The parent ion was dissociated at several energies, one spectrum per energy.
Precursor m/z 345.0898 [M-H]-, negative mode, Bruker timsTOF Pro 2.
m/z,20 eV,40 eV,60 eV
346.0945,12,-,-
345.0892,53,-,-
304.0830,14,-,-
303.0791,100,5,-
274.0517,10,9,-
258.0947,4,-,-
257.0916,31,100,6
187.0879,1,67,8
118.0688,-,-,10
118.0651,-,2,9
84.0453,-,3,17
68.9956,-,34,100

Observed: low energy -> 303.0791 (C13H14F3N2OS-) base peak; high energy -> 68.9956 (CF3-) base peak.
Fragmentation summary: 303.0791 C13H14F3N2OS-; 274.0517 C12H11F3NOS-; 257.0916 C12H12F3N2O-; 187.0879 C11H11N2O-; 84.0453 C4H6NO-; 68.9956 CF3-. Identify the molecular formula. C15H17F3N2O2S. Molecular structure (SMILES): CC(=O)N1CSCC1C(=O)NC(C)(c1ccccc1)C(F)(F)F.
